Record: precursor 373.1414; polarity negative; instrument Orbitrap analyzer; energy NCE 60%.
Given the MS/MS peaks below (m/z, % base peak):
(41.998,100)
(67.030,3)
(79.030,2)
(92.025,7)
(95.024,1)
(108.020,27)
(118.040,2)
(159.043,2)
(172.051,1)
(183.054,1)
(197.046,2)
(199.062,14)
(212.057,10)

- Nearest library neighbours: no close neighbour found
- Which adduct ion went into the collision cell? [M-H]-
- What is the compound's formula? C20H18N6O2
- Interpreted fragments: 212.057 C10H6N5O-, 92.025 C4H2N3-, 41.998 CNO-
- Unsaturation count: 15
- How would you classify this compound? Benzenoids > Benzene and substituted derivatives > Anilides
- Annotation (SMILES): c1cnccc1-c1nc(-c2cn(CC(=O)Nc3cc(C)ccc3C)cn2)no1
